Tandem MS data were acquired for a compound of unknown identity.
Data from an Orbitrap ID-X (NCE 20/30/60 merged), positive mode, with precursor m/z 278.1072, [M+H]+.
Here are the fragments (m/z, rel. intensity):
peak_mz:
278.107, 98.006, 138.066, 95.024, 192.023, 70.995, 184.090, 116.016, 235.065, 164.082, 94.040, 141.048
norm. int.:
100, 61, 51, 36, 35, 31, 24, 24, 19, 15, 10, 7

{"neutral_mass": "277.0997", "precursor_ion": "C12H16N5OS+", "fragments": "235.065 C10H11N4OS+; 184.090 C8H14N3S+; 138.066 C6H8N3O+; 98.006 C4H4NS+; 95.024 C4H3N2O+", "formula": "C12H15N5OS", "rdbe": "8", "smiles": "O=C(c1ccn[nH]1)N1CCN(Cc2cscn2)CC1"}
